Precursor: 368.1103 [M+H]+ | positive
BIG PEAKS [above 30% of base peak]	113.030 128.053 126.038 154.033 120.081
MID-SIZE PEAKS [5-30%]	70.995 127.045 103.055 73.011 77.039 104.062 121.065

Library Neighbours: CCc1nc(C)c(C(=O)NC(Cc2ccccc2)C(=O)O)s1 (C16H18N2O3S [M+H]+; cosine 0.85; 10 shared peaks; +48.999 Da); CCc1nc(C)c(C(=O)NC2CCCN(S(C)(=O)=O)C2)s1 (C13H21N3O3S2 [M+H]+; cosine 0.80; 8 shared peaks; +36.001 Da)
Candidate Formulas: C14H21ClF2N3O2P (+0.6 ppm), C16H21N3O3S2 (+1.6 ppm), C20H17NO6 (-7.0 ppm), C13H22F5NOS2 (-8.9 ppm), C14H23Cl2N3O4 (-9.6 ppm); 113 CHNOPSFCl formulas within 10 ppm
Formula: C16H21N3O3S2
Groups: amide; sulfonamide; benzene ring; thiazole
Smiles: n1c(CC)sc(C(=O)N(C)C(C)c2ccc(S(N)(=O)=O)cc2)c1C
Instrument: Bruker timsTOF Pro 2
Collision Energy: 60 eV
Ccs: 174.7
